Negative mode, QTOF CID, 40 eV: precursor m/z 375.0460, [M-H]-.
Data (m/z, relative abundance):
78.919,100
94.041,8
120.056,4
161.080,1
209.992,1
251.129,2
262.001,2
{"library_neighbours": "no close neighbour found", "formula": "C16H17BrN4O2", "fragments": "120.056 C6H6N3-, 94.041 C4H4N3-, 78.919 Br-", "smiles": "O=C(O)c1ccc(CN2CCN(c3cnccn3)CC2)c(Br)c1"}
